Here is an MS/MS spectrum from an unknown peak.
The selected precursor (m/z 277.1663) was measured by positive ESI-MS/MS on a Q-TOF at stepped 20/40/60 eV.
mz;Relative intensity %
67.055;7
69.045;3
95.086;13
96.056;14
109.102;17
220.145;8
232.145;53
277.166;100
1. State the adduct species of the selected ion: [M+H]+
2. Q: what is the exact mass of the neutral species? 276.1586
3. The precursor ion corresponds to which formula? C14H21N4O2+
4. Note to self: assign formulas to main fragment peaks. 232.145 C13H18N3O+, 109.102 C8H13+, 96.056 C4H6N3+
5. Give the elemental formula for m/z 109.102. C8H13+
6. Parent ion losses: CH3NO (formamide (or NH3 + CO)) to 232.145
7. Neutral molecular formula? C14H20N4O2
8. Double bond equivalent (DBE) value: 7
9. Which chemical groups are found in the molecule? amide, pyrazole
10. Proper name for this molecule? 2-{bicyclo[2.2.1]heptan-2-yl}-N-[1-(carbamoylmethyl)-1H-pyrazol-4-yl]acetamide
11. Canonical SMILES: C(C(N)=O)n1cc(NC(=O)CC2CC3CCC2C3)cn1
